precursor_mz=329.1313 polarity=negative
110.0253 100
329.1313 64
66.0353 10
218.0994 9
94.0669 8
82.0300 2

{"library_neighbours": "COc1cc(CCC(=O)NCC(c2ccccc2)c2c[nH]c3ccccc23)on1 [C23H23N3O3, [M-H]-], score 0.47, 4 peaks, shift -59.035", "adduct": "[M-H]-", "candidate_formulas": "C18H19FN2O3 (+1.8 ppm), C16H24FO4P (-3.2 ppm), C12H21F3N2O5 (-5.1 ppm); 60 CHNOPSFCl formulas within 10 ppm", "formula": "C18H19FN2O3", "smiles": "C1CCCC1C(NC(=O)c1ccc(C(N)=O)o1)c1ccc(F)cc1", "instrument": "Bruker timsTOF Pro 2", "collision_energy": "stepped 20/40/60 eV", "ccs": "182.7"}
